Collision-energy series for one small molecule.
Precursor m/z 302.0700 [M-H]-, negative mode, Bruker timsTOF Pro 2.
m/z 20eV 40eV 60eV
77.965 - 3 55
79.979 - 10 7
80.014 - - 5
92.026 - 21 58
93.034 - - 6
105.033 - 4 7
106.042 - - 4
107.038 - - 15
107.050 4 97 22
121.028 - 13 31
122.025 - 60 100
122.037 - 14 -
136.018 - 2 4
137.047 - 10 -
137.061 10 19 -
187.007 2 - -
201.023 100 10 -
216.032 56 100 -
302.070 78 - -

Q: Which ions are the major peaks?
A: 216.032 C8H10NO4S-, 201.023 C8H9O4S-, 137.061 C8H9O2-, 122.037 C7H6O2-, 121.028 C7H5O2-, 107.050 C7H7O-, 92.026 C6H4O-, 79.979 H2NO2S-
Q: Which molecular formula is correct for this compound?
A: C12H17NO6S
Q: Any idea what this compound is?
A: (2R)-2-(2,4-dimethoxybenzenesulfonamido)butanoic acid
Q: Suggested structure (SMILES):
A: CCC(NS(=O)(=O)c1ccc(OC)cc1OC)C(=O)O
